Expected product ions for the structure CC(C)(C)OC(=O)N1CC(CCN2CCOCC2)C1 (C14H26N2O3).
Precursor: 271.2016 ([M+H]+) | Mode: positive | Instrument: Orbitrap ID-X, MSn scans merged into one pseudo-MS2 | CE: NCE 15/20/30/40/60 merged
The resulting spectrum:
LARGE (>30%) at m/z 171.1492 [C9H19N2O+],215.1391 [C10H19N2O3+],271.2020 [C14H27N2O3+].
MEDIUM (5-30%) at m/z 100.0756 [C5H10NO+],197.1285 [C10H17N2O2+].
SMALL (<5%) at m/z 56.0494 [C3H6N+],70.0650 [C4H8N+],84.0807 [C5H10N+],142.1226 [C8H16NO+],154.1225 [C9H16NO+].
